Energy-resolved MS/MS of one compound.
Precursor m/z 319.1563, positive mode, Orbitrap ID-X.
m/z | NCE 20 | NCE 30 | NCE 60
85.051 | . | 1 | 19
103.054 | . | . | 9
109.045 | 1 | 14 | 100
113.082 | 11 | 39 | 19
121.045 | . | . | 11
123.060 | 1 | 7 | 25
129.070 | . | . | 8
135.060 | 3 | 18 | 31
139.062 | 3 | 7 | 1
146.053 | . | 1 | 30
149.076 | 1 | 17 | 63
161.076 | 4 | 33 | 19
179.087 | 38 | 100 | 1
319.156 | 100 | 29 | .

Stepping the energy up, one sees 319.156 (C16H20FN4O2+) lose its lead to 109.045 (C7H6F+).
1. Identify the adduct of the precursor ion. [M+H]+
2. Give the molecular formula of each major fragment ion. 179.087 C11H12FO+; 161.076 C11H10F+; 149.076 C10H10F+; 146.053 C10H7F+; 135.060 C9H8F+; 123.060 C8H8F+; 121.045 C8H6F+; 113.082 C4H9N4+
3. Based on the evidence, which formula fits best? C16H19FN4O2
4. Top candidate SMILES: n1ncn(CC)c1NC(=O)C1(c2cccc(F)c2)CCOCC1
